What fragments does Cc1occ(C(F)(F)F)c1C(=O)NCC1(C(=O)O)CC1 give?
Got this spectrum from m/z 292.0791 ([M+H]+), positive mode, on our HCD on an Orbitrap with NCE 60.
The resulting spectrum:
53.038(43),
101.019(97),
107.012(110),
125.023(86),
157.009(27),
177.016(999)
